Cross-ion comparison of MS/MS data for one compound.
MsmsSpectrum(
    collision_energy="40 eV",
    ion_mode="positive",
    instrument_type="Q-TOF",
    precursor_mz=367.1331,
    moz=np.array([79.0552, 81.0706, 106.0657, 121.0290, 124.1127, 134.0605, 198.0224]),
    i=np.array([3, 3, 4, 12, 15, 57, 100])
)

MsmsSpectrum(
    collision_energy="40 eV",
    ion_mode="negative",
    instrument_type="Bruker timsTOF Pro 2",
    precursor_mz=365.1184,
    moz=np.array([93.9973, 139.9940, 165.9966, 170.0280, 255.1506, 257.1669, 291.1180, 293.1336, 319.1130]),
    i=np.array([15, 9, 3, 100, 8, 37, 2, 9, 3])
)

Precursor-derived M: 366.1258 from 367.1331 as [M+H]+; 366.1257 from 365.1184 as [M-H]-.
FORMULA	C17H22N2O5S
FRAGMENTS	from the [M+H]+ precursor, 198.0224 C8H8NO3S+, 134.0605 C8H8NO+, 124.1127 C8H14N+, 121.0290 C7H5O2+, 106.0657 C7H8N+
SMILES	CNS(=O)(=O)c1ccc(C(=O)N2C(C(=O)O)CC3CCCCC32)cc1
